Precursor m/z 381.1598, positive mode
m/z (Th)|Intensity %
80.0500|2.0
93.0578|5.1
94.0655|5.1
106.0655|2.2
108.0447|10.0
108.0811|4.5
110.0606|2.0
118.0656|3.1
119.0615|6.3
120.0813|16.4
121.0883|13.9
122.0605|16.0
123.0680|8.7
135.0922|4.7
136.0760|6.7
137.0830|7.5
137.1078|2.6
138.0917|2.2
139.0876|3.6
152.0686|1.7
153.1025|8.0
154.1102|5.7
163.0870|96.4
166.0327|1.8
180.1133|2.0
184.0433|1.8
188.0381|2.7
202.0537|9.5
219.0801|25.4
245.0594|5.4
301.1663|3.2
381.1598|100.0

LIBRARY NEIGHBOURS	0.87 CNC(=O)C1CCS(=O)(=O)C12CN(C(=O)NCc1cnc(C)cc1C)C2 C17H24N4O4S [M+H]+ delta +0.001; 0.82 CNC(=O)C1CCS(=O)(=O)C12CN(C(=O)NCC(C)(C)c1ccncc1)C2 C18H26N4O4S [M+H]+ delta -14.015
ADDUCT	[M+H]+
NEUTRAL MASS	380.1518
FORMULA	C17H24N4O4S
PRECURSOR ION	C17H25N4O4S+
RDBE	8
SMILES	CCc1cnccc1CNC(=O)N1CC2(C1)C(C(=O)NC)CCS2(=O)=O
INSTRUMENT	Bruker timsTOF Pro 2
COLLISION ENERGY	stepped 20/40/60 eV
CCS	189.3
